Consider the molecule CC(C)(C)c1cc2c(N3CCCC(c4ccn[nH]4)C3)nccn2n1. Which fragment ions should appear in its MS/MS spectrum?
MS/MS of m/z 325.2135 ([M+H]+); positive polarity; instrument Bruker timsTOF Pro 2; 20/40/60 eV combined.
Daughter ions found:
Intense (over 30%) at m/z 325.2143.
Moderate (5 to 30%) at m/z 81.0449 / 135.0920 / 191.1295 / 203.1295 / 243.1606.
Faint (up to 5%) at m/z 80.0496 / 95.0604 / 107.0606 / 108.0810 / 120.0559 / 133.0764 / 187.0984 / 269.1513.
Collision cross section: 183.5
